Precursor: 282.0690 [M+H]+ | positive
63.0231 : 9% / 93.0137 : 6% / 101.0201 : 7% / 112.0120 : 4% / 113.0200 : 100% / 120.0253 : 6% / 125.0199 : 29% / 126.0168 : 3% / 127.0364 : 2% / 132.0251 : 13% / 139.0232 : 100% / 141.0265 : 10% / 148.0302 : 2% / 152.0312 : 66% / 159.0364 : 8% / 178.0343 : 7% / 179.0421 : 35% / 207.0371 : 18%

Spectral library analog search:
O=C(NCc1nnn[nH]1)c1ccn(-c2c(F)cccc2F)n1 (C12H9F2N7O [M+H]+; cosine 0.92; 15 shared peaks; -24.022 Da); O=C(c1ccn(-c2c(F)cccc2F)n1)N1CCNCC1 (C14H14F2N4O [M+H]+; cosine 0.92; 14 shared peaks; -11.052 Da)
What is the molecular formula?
C12H9F2N3O3
Which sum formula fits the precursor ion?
C12H10F2N3O3+
Structure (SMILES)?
O=C(O)CNC(=O)c1ccn(-c2c(F)cccc2F)n1
Instrument:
Bruker timsTOF Pro 2
CE:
60 eV
CCS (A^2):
159.4
